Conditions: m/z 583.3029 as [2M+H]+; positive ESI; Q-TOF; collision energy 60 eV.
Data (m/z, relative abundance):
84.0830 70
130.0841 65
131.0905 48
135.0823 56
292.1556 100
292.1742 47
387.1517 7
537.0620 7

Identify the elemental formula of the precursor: C32H43N2O8+. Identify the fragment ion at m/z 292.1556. C16H22NO4+. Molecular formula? C16H21NO4. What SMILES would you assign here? CCOc1ccc(CC(=O)N2CCC(C)(C(=O)O)C2)cc1.
